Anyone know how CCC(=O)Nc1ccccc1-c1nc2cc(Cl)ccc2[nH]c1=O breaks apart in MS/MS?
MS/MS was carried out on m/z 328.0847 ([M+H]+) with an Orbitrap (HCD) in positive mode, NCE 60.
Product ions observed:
strong (>30%): 244.0637 [C13H11ClN3+] 254.0480 [C14H9ClN3+] 209.0950 219.0794 120.0444 [C7H6NO+]
medium (5-30%): 272.0589 [C14H11ClN3O+] 57.0334 [C3H5O+] 92.0494 [C6H6N+] 255.0319 [C14H8ClN2O+] 153.0215 [C7H6ClN2+] 126.0105 218.0715 [C14H8N3+] 94.0651 [C6H8N+]
weak (<5%): 110.0600 65.0385 179.0009 [C8H4ClN2O+] 197.0113 118.0525 [C7H6N2+] 208.0870 [C13H10N3+] 151.0060 [C7H4ClN2+]
